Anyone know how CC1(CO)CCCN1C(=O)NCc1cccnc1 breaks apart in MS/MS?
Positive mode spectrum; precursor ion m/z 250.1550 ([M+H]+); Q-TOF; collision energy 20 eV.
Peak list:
Faint (<5%)	81.070 [C6H9+] 232.145 [C13H18N3O+]
Moderate (5-30%)	98.097 [C6H12N+] 99.081 [C6H11O+] 109.077 [C6H9N2+]
Intense (>30%)	116.107 [C6H14NO+] 135.056 [C7H7N2O+] 250.155 [C13H20N3O2+]
Collision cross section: 161.4
